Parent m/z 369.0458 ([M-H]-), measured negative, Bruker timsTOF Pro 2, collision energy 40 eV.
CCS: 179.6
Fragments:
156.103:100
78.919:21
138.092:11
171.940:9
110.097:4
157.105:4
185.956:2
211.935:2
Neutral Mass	370.0528
Formula	C15H19BrN2O4
Smiles	c1cc(Br)cn(CC(=O)N2CCCCC2CCC(=O)O)c1=O
Name	3-{1-[2-(5-bromo-2-oxo-1,2-dihydropyridin-1-yl)acetyl]piperidin-2-yl}propanoic acid
